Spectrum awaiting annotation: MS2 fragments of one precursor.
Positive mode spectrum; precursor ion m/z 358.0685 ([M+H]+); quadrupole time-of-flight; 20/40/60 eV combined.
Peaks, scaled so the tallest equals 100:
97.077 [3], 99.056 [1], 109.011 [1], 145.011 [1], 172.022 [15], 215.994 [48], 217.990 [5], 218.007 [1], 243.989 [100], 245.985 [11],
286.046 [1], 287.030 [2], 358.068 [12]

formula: C17H15N3O2S2
groups: amide, lactam, benzene ring, thiophene, thiazole
smiles: O=C1CCN(C(=O)c2ccc(-c3nc4ccccc4s3)s2)CCN1
